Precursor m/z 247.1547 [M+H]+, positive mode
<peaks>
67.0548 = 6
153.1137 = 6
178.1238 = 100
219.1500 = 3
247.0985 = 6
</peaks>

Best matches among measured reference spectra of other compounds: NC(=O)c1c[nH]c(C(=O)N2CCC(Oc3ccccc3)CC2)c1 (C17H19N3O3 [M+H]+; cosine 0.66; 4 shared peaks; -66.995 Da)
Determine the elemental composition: C13H18N4O
SMILES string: O=C(C1CC=CC1)N1CCCC1Cn1ccnn1
Instrument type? Bruker timsTOF Pro 2
Energy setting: 20 eV
CCS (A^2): 155.5
